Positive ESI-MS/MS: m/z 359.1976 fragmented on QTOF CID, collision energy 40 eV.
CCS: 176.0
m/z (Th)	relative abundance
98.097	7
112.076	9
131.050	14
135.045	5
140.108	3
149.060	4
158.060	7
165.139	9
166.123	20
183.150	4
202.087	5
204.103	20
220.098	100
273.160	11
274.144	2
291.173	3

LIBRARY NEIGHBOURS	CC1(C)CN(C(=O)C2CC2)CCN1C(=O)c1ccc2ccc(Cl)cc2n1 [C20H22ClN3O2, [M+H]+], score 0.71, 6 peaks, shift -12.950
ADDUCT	[M+H]+
NEUTRAL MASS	358.1893
FORMULA	C20H26N2O4
GROUPS	carboxylic acid; amide; benzene ring; piperazine
SMILES	CC1(C)CN(C(=O)C2CC2)CCN1C(=O)CCc1ccc(C(=O)O)cc1
